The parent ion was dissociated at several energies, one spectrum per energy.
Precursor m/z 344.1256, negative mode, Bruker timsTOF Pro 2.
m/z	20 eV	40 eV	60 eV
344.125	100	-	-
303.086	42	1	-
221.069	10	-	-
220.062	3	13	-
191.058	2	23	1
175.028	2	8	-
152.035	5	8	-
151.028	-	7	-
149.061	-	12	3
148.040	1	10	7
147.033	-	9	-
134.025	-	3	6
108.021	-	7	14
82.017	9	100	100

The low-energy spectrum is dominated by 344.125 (C17H18N3O5-), the high-energy spectrum by 82.017 (C3H2N2O-).
ADDUCT: [M-H]-
FRAGMENTS: 303.086 C14H13N3O5-, 221.069 C11H11NO4-, 220.062 C11H10NO4-, 191.058 C10H9NO3-, 149.061 C9H9O2-, 82.017 C3H2N2O-
FORMULA: C17H19N3O5
SMILES: O=C(NC1COCC1Oc1cn[nH]c1)c1cccc2c1OCCCO2
